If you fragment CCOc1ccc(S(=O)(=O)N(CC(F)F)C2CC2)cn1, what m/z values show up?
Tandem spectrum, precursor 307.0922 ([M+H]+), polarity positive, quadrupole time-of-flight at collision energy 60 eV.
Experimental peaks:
             m/z    intensità [%]     assegnazione
--------------------------------------------------
          70.065                5           C4H8N+
          76.018                4           C5H2N+
          77.026               18           C5H3N+
          78.033                5           C5H4N+
          92.031                3         C3H4F2N+
          95.037              100          C5H5NO+
         120.062                3         C5H8F2N+
         160.007                3        C5H6NO3S+
